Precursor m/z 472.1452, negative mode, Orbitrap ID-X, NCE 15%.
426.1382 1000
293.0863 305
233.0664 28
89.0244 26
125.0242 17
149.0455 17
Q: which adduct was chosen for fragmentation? [M+HCOO]-. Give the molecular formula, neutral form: C19H25NO10. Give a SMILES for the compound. OCC1(O)COC(OCC2OC(Oc3c[nH]c4ccccc34)C(O)C(O)C2O)C1O.
